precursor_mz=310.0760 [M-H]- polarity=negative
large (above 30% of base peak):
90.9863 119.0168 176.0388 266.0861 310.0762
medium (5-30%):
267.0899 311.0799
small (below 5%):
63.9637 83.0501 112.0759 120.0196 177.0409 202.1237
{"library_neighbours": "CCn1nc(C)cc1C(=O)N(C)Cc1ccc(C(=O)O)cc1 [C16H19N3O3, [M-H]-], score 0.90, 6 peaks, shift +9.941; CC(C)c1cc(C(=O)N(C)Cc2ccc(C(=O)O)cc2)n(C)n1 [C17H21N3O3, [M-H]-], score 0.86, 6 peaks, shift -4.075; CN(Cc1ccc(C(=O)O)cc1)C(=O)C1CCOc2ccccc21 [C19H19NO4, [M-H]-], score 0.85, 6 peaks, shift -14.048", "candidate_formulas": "C8H16F3NO8 (+1.5 ppm), C14H17NO5S (+1.7 ppm), C15H19ClNO2P (-2.9 ppm), C8H17ClF3N3O4 (-8.7 ppm); 54 CHNOPSFCl formulas within 10 ppm", "formula": "C14H17NO5S", "fragments": "266.0861 C13H16NO3S-; 176.0388 C6H10NO3S-; 119.0168 C4H7O2S-; 90.9863 C2H3O2S-", "smiles": "c1cc(CN(C)C(=O)C2CCCS2(=O)=O)ccc1C(=O)O", "name": "4-{[1-(1,1-dioxo-1lambda6-thiolan-2-yl)-N-methylformamido]methyl}benzoic acid", "instrument": "Bruker timsTOF Pro 2", "collision_energy": "stepped 20/40/60 eV", "ccs": "181.7"}
